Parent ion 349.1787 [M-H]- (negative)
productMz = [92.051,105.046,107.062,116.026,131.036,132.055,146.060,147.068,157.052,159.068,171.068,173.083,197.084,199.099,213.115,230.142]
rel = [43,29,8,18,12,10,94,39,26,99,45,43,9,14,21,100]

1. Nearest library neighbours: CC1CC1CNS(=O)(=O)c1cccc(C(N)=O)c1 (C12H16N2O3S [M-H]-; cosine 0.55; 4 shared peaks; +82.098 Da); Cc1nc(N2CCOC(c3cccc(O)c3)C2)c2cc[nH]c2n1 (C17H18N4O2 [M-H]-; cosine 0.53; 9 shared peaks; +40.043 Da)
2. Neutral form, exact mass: 350.1855
3. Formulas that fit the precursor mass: C17H31ClO5 (-0.1 ppm), C19H22N6O (+1.3 ppm), C15H27FN2O6 (+1.9 ppm), C13H26F4N2O4 (+8.9 ppm), C18H29F3OS (-9.0 ppm); 43 CHNOPSFCl formulas within 10 ppm
4. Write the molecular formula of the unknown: C19H22N6O
5. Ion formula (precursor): C19H21N6O-
6. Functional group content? urea; benzene ring; piperidine; pyrimidine
7. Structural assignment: c1cc2c(N3CCC(NC(=O)Nc4ccccc4)CC3)nc(C)nc2[nH]1
8. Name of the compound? 3-(1-{2-methyl-7H-pyrrolo[2,3-d]pyrimidin-4-yl}piperidin-4-yl)-1-phenylurea
9. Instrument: Bruker timsTOF Pro 2
10. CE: 60 eV
11. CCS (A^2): 181.7
